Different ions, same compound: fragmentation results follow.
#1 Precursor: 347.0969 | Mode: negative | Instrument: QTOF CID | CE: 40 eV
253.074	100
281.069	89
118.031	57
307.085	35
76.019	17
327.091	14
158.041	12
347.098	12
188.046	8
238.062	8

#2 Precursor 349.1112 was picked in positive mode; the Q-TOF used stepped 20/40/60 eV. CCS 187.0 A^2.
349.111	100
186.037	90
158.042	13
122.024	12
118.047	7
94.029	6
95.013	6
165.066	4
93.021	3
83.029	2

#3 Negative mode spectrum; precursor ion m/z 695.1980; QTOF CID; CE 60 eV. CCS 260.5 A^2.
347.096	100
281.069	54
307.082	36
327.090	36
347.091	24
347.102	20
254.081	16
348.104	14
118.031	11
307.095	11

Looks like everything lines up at 348.1042 from 347.0969 as [M-H]-; 348.1039 from 349.1112 as [M+H]+; 348.1026 from 695.1980 as [2M-H]- neutral.
Formula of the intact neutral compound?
C16H14F2N4O3
Label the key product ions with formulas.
from the [M+H]+ precursor, 186.037 C8H6F2NO2+; 165.066 C8H9N2O2+; 158.042 C7H6F2NO+; 122.024 C6H4NO2+; 94.029 C5H4NO+
Structure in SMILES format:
Cn1nc(-c2ccco2)cc1NC(=O)c1ccc(OCC(F)F)nc1
